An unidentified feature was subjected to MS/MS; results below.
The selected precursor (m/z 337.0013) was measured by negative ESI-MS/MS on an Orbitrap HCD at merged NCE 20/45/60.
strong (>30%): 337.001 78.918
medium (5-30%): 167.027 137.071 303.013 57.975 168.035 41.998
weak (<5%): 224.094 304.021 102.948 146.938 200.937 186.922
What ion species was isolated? [M-H]-. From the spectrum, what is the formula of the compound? C14H15BrN2OS. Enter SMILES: CCc1c(C)[nH]c(SCc2ccc(Br)cc2)nc1=O.
